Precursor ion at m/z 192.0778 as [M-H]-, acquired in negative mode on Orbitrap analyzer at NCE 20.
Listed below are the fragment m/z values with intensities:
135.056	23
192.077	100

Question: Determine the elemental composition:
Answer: C9H11N3O2
Question: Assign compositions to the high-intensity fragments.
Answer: 135.056 C7H7N2O-
Question: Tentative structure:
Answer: NCC(=O)Nc1ccc(C(N)=O)cc1
Question: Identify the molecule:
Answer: 4-(2-aminoacetamido)benzamide
